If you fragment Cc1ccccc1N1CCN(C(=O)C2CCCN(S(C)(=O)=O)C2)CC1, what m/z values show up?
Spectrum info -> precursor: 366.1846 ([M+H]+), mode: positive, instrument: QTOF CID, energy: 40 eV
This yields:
mz,intensity
162.0587,999
177.1390,727
84.0809,372
134.0967,186
108.0116,128
175.1232,58
CCS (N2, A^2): 181.2
